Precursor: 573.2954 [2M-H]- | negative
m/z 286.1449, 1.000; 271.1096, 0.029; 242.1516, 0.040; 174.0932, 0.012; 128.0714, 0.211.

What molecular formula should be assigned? C17H21NO3. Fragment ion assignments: 286.1449 C17H20NO3-, 128.0714 C6H10NO2-. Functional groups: carboxylic acid; amide; benzene ring; pyrrolidine. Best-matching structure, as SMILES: CC1(C(=O)O)CCN(C(=O)CCC=Cc2ccccc2)C1. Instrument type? Bruker timsTOF Pro 2. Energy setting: 40 eV. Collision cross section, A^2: 240.7.
